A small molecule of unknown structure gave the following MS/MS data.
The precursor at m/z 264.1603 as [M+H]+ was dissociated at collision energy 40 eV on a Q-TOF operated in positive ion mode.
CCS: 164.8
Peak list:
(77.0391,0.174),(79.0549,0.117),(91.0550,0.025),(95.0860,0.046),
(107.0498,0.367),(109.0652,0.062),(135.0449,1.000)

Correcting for [M+H]+, the parent compound comes out at 264.1603 - 1.0073 = 263.1530 Da.
The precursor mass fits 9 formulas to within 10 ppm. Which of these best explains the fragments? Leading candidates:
C8H21N7OS +0.7 ppm, 68%
C15H21NO3 +3.3 ppm, 100%
C13H18FN5 -6.1 ppm, 44%
C10H22ClN5O +6.6 ppm, 58%
C9H22N5O2P +7.3 ppm, 13%
Most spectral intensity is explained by C15H21NO3; it sits at +3.3 ppm with RDBE 6.
Diagnostic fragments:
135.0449 C8H7O2+, loss of C7H15NO
109.0652 C7H9O+, loss of C8H13NO2
107.0498 C7H7O+, loss of C8H15NO2
79.0549 C6H7+, loss of C9H15NO3
77.0391 C6H5+, loss of C9H17NO3; phenyl
Substructures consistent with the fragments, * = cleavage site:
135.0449 *C(=O)c1ccc(C)c(O)c1
109.0652 *c1ccc(C)c(O)c1
107.0498 *c1ccc(C)c(O)c1
79.0549 *C(*)C1CCCC1
This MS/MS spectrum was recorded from Cc1ccc(C(=O)NCC(O)C2CCCC2)cc1O, which has the formula C15H21NO3.
